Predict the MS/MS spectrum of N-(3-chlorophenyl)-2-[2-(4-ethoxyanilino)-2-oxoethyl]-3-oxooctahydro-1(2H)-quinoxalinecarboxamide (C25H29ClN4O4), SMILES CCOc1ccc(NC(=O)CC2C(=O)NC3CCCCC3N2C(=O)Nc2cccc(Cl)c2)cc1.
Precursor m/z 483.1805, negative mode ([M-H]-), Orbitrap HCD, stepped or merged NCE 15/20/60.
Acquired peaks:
Tall (above 30% of base peak)	330.1804 / 107.0367
Medium (5-30%)	356.1595 / 149.0470 / 151.0864 / 178.0859 / 284.1152 / 41.9980 / 136.0756
Short (below 5%)	313.1536 / 134.0238
